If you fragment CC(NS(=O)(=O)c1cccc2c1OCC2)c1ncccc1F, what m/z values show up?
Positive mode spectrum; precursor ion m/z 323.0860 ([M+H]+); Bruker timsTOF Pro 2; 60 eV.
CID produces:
Large:
124.0561,91.0543
Medium:
96.0246,104.0496,98.0401,77.0384,65.0385,76.0180
Small:
119.0493,97.0450,78.0337,84.0369,71.0292,95.0293
Ion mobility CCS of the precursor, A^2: 167.5
